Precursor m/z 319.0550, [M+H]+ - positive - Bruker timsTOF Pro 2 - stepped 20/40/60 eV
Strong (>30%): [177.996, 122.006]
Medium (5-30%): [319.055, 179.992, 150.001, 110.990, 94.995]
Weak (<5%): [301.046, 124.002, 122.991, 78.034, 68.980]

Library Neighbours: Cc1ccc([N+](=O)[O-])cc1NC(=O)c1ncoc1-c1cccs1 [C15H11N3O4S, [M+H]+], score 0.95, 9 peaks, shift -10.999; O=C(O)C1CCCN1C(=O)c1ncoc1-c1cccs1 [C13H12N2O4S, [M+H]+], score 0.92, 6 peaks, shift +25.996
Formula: C15H11FN2O3S
Fragments: 301.046 C15H10FN2O2S+; 122.006 C6H4NS+
Smiles: COc1cc(F)ccc1NC(=O)c1ncoc1-c1cccs1
